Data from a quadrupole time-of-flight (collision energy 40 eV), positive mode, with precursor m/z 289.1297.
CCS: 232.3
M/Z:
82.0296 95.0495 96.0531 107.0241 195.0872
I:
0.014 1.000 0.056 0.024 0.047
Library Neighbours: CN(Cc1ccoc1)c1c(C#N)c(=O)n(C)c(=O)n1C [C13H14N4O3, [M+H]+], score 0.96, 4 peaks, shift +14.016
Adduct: [M+H]+
Neutral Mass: 288.1222
Formula: C14H16N4O3
Fragments: 195.0872 C8H11N4O2+, 95.0495 C6H7O+
Groups: nitrile; furan; pyrimidine
Smiles: C(#N)c1c(N(C)Cc2ccoc2C)n(C)c(=O)n(C)c1=O
Name: 1,3-dimethyl-6-{methyl[(2-methylfuran-3-yl)methyl]amino}-2,4-dioxo-1,2,3,4-tetrahydropyrimidine-5-carbonitrile
